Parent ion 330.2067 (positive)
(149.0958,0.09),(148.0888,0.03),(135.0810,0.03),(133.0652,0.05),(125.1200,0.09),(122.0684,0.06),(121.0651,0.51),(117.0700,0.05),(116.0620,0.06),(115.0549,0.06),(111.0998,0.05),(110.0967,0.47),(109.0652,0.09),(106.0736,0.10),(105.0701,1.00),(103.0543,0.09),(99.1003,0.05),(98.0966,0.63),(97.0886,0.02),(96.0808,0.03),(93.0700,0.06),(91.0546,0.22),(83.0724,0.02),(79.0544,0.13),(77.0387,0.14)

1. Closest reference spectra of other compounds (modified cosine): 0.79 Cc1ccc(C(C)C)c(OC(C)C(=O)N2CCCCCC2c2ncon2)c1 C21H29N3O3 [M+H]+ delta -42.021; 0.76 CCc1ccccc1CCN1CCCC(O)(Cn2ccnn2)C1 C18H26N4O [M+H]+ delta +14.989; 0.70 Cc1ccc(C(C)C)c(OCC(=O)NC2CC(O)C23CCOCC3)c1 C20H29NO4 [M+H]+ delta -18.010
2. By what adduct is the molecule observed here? [M+H-NH3]+
3. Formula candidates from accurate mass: C20H30N2O3 (+1.0 ppm), C18H27FN6 (-6.2 ppm), C15H28F2N6O (-9.5 ppm); 18 CHNOPSFCl formulas within 10 ppm
4. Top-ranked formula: C20H30N2O3
5. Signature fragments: 91.0546 = benzyl/tropylium, 77.0387 = phenyl
6. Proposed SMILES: C1(C(N)=O)CC(C)CCN1C(=O)C(C)Oc1cc(C)ccc1C(C)C
7. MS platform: Bruker timsTOF Pro 2
8. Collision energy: 60 eV
9. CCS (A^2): 178.1
